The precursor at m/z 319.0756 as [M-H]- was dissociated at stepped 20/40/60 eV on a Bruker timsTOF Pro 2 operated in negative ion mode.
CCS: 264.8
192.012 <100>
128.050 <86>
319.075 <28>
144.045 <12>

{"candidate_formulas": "C15H16N2O4S (-0.6 ppm), C23H12O2 (-2.7 ppm), C10H19F3N2O2S2 (-3.5 ppm), C18H15F3S (-5.6 ppm); 80 CHNOPSFCl formulas within 10 ppm", "formula": "C15H16N2O4S", "rdbe": "9", "smiles": "O=C(O)C1CCCCN1S(=O)(=O)c1cccc2ccncc12"}
